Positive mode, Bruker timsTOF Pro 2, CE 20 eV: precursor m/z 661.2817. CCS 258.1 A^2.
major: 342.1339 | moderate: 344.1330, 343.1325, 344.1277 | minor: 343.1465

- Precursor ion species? [2M+Na]+
- Give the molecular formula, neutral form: C17H22ClN3O
